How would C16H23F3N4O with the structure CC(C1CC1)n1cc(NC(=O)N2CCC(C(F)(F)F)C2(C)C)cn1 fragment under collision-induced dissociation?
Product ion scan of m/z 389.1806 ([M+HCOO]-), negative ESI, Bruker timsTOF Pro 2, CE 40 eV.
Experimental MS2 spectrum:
MZ 81.0338 rel 11 ann C5H5O-; MZ 106.0649 rel 19 ann C7H8N-; MZ 108.0196 rel 100 ann C4H2N3O-; MZ 126.0715 rel 54 ann C7H9FN-; MZ 149.0693 rel 19; MZ 176.0810 rel 43 ann C9H10N3O-; MZ 214.0868 rel 46; MZ 283.1539 rel 10; MZ 283.1591 rel 15; MZ 303.1639 rel 15; MZ 323.1703 rel 32; MZ 343.1780 rel 11 ann C16H22F3N4O-
Ion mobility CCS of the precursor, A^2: 196.1
